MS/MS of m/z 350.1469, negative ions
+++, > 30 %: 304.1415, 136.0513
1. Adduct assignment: [M+HCOO]-
2. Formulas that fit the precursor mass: C14H19N5O3 (-0.3 ppm), C10H23F3N3O2P (+2.3 ppm), C9H20ClN9O (+2.5 ppm), C9H19F4N5O2 (+4.0 ppm); 10 CHNOPSFCl formulas within 5 ppm
3. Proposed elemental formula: C14H19N5O3
4. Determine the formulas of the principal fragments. 304.1415 C14H18N5O3-, 136.0513 C6H6N3O-
5. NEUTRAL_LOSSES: CH2O2 (formic acid from the adduct) to 304.1415
6. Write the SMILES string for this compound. CCC(=O)N1CCC(NC(=O)Nc2ccc(C(N)=O)nc2)C1
7. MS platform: Orbitrap ID-X
8. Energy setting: NCE 15
